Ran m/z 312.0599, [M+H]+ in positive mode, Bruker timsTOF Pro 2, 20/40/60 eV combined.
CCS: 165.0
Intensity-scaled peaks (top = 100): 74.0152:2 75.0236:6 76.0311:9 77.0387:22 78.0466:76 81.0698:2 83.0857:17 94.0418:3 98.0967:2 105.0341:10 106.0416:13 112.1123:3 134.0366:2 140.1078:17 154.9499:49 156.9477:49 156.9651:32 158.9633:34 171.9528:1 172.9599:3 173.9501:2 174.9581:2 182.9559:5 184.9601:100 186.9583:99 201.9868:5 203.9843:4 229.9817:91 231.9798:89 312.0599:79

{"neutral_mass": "311.0521", "precursor_ion": "C14H19BrNO2+", "fragments": "229.9817 C8H9BrNO2+; 184.9601 C7H6BrO+; 156.9651 C6H6Br+; 154.9499 C6H4Br+; 140.1078 C8H14NO+; 83.0857 C6H11+; 78.0466 C6H6+; 77.0387 C6H5+", "diagnostic_ions": "77.0387 = phenyl", "formula": "C14H18BrNO2", "rdbe": "6", "groups": "amide, benzene ring, aryl bromide", "smiles": "O=C(COc1ccccc1Br)NC1CCCCC1"}
